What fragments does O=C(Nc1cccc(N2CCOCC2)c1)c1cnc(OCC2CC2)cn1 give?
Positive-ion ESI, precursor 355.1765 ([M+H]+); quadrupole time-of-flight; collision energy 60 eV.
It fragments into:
- m/z 95.024: 100
- m/z 120.070: 7
- m/z 123.019: 22
- m/z 133.077: 7
- m/z 134.086: 7
- m/z 135.092: 12
- m/z 147.092: 7
- m/z 179.118: 10
